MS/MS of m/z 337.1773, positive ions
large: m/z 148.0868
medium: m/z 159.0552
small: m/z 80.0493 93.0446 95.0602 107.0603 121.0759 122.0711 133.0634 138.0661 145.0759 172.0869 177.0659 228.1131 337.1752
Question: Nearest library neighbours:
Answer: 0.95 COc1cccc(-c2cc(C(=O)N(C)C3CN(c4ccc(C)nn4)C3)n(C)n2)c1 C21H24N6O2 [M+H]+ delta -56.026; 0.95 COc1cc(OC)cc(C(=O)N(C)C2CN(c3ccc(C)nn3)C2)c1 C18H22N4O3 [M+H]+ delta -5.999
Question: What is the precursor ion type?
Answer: [M+H]+
Question: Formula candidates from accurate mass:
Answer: C15H29O6P (-0.5 ppm), C18H20N6O (+0.5 ppm), C10H21F5N6O (+1.0 ppm), C13H20F4N6 (+4.4 ppm); 21 CHNOPSFCl formulas within 5 ppm
Question: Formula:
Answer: C18H20N6O
Question: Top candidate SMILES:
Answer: c12ccccc1n(C)nc2C(=O)N(C)C1CN(c2ccc(C)nn2)C1
Question: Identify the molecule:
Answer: N,1-dimethyl-N-[1-(6-methylpyridazin-3-yl)azetidin-3-yl]-1H-indazole-3-carboxamide
Question: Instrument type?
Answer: Orbitrap ID-X
Question: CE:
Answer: NCE 45%
